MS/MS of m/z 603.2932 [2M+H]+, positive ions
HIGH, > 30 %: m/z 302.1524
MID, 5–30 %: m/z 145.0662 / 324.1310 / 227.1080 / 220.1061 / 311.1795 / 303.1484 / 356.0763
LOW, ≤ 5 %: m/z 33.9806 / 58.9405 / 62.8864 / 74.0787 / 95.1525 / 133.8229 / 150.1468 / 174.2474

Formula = C16H19N3O3
Precursor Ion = C32H39N6O6+
Fragments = 220.1061 C11H14N3O2+
Smiles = Cc1noc(C23CCCC2CN(C(=O)c2cocc2C)C3)n1
Name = 5-[(3aR,6aR)-2-(4-methylfuran-3-carbonyl)-octahydrocyclopenta[c]pyrrol-3a-yl]-3-methyl-1,2,4-oxadiazole
Instrument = Bruker timsTOF Pro 2
Collision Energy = 20/40/60 eV combined
Ccs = 238.1
